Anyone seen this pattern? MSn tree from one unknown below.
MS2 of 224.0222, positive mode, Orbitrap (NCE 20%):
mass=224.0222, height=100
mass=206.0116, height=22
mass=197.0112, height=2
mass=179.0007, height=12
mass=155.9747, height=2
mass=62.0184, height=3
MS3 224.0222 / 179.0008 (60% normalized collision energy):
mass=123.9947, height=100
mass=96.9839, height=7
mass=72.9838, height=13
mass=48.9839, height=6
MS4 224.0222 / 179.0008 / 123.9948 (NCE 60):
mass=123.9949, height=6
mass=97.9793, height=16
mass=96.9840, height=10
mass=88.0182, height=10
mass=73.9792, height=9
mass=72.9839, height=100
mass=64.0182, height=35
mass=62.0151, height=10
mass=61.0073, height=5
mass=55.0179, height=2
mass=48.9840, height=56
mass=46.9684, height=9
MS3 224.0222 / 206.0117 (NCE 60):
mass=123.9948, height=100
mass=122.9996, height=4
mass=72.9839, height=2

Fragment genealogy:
C9H7ClN3O2+, minus CH3NO gives C8H4ClN2O+, minus C2HNO gives C6H3ClN+
C9H7ClN3O2+, minus H2O gives C9H5ClN3O+
adduct: [M+H]+
formula: C9H6ClN3O2
name: 5-CHLORO-2-(1H-1,2,4-TRIAZOL-1-YL)BENZOIC ACID
smiles: OC(=O)c1cc(Cl)ccc1-n1cncn1
